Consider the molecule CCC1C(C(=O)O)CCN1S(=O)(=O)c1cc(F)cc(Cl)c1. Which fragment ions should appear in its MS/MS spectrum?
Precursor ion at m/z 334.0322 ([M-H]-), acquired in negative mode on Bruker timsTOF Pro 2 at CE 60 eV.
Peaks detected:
strong (>30%): 128.9913 192.9523
medium (5-30%): 144.0016 144.9858
weak (<5%): 63.9611
CCS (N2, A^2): 177.4
